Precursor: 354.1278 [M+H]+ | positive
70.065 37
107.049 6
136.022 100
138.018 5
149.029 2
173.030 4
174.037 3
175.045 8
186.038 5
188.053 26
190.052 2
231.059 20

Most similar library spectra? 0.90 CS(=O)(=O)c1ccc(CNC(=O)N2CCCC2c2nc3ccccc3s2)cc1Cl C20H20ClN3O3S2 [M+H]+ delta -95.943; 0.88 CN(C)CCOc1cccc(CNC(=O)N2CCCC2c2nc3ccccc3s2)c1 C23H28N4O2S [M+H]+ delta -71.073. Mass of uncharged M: 353.1198. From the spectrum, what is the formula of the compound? C19H19N3O2S. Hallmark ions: 70.065 = pyrrolinium (proline/pyrrolidine immonium). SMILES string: C1CCN(C(=O)NCc2cccc(O)c2)C1c1nc2ccccc2s1. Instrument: Bruker timsTOF Pro 2. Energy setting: 40 eV. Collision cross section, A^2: 185.1.
